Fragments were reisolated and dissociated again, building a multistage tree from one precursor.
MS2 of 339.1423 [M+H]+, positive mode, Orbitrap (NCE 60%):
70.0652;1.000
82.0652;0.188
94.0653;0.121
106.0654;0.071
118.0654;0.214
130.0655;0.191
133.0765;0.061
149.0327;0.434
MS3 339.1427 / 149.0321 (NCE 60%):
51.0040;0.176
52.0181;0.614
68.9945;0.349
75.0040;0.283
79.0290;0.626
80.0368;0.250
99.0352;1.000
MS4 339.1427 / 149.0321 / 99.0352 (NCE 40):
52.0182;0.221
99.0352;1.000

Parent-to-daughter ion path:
C16H18F3N4O+, minus C11H14N2O gives C5H4F3N2+, minus CF2 gives C4H4FN2+
FORMULA: C16H17F3N4O
SMILES: O=C(Cn1ccc(C(F)(F)F)n1)N1CCC(Nc2ccccc2)C1
